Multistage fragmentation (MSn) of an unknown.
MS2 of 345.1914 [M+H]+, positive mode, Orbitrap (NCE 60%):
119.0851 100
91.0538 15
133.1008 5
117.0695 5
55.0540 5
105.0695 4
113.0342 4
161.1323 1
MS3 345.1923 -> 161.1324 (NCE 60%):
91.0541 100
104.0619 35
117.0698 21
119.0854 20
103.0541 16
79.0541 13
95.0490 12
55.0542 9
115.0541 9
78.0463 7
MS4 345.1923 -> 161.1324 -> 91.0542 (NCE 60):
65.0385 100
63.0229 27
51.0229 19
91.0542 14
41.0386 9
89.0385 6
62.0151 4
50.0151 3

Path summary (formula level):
C18H25N4O3+ -(C6H8N4O3)-> C12H17+ -(C5H10)-> C7H7+
1. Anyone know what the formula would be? C18H24N4O3
2. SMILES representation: CCc1ccc(C(NC(=O)N2CC3(C2)NC(=O)NC3=O)C(C)C)cc1
